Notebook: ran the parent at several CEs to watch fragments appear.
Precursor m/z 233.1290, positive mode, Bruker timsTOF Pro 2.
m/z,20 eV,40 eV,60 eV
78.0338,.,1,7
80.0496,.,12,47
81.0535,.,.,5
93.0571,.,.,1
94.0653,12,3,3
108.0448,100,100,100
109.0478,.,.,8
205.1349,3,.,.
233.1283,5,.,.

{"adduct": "[M+H-NH3]+", "formula": "C13H19N3O2", "smiles": "Cn1cccc1C(=O)N(CC(N)=O)C1CCCC1"}
